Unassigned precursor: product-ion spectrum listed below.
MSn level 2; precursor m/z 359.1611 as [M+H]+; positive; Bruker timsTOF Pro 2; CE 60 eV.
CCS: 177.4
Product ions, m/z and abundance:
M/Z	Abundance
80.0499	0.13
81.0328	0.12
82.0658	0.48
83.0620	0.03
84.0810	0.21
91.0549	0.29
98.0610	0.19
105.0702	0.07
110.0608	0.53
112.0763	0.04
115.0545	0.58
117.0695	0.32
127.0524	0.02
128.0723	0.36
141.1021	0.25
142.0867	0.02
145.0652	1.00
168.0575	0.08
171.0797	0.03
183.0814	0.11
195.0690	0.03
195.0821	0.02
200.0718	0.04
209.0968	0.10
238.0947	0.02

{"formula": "C19H22N2O5", "smiles": "CNC(=O)C1CCC(C(=O)O)N(C(=O)Cc2coc3ccc(C)cc23)C1"}
